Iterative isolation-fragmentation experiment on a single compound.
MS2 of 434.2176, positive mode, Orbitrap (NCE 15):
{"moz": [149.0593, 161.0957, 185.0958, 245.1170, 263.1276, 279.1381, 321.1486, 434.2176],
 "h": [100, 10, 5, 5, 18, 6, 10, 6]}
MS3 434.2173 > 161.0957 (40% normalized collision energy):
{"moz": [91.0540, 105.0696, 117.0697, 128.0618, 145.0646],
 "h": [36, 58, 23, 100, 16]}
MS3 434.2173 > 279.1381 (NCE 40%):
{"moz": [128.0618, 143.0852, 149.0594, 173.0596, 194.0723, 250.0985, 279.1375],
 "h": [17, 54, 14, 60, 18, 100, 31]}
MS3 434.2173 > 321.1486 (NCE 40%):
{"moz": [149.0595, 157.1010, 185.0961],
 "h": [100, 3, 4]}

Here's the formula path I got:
C23H32NO7+ -(C12H19NO6)-> C11H13O+
C23H32NO7+ -(C4H13NO5)-> C19H19O2+
C23H32NO7+ -(C2H11NO4)-> C21H21O3+
adduct: [M+NH4]+
formula: C23H28O7
smiles: CCc1ccc(C2OC(CO)C(O)C(O)C2O)cc1Cc1ccc2c(c1)OCCO2
name: Licogliflozin
